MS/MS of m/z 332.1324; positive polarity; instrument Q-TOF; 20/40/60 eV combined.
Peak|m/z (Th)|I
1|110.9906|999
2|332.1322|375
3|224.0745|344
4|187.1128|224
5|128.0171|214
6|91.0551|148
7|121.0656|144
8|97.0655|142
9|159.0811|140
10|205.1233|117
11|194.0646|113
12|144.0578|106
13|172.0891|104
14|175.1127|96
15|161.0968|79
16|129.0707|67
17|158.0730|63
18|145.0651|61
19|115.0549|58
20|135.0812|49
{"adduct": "[M+H]+", "neutral_mass": "331.1242", "precursor_ion": "C18H22NO3S+", "fragments": "224.0745 C11H14NO2S+; 187.1128 C13H15O+; 159.0811 C11H11O+; 128.0171 C5H6NOS+; 121.0656 C8H9O+; 110.9906 C5H3OS+; 97.0655 C6H9O+; 91.0551 C7H7+", "formula": "C18H21NO3S", "groups": "amide, methoxy, benzene ring, thiophene", "smiles": "COc1ccccc1C1(CNC(=O)c2cccs2)CCOCC1", "name": "N-{[4-(2-methoxyphenyl)oxan-4-yl]methyl}thiophene-2-carboxamide"}
